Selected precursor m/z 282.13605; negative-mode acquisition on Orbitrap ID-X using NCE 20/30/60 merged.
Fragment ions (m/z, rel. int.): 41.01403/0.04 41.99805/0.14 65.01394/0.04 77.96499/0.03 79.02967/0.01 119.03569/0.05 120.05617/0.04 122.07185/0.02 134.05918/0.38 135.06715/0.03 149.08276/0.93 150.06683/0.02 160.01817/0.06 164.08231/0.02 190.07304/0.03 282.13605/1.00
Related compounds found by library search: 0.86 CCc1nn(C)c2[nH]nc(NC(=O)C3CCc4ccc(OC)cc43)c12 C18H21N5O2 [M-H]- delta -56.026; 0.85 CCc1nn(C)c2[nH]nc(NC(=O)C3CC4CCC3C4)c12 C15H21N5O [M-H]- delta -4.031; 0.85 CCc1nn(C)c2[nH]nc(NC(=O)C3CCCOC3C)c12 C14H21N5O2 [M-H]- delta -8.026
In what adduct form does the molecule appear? [M-H]-
What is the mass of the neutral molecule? 283.1433
Elemental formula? C15H17N5O
Which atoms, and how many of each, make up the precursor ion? C15H16N5O-
Peak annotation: 190.07304 C8H8N5O-; 149.08276 C7H9N4-; 134.05918 C6H6N4-; 120.05617 C6H6N3-; 119.03569 C5H3N4-; 41.99805 CNO-
Do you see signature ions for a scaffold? 41.99805 = cyanate
Propose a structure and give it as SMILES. C(=O)(Nc1[nH]nc2c1c(CC)nn2C)c1ccc(C)cc1
